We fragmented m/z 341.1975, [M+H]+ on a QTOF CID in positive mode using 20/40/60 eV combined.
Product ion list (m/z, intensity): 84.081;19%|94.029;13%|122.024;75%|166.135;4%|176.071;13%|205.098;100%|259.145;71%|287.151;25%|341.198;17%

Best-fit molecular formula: C19H24N4O2
Annotation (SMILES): C1CC1COc1ccc(C(=O)N2CCCC2Cn2cc(C)cn2)cn1
